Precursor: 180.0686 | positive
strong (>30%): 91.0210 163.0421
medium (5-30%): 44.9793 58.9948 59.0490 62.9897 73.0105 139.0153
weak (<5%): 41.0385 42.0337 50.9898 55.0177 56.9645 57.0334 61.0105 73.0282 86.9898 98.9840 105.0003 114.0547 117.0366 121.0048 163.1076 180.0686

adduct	[M+H]+
candidate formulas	C6H13NO3S (-1.6 ppm), C4H7F2N5O (-3.0 ppm), C7H6FN5 (+3.4 ppm)
formula	C6H13NO3S
class	Carboxylic acids and derivatives / Amino acids, peptides, and analogues
groups	carboxylic acid, alcohol, primary amine, thioether
smiles	NC(CSCCCO)C(=O)O
name	Fudosteine
instrument	Orbitrap ID-X, MSn scans merged into one pseudo-MS2
collision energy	stepped or merged NCE 15/20/40/60
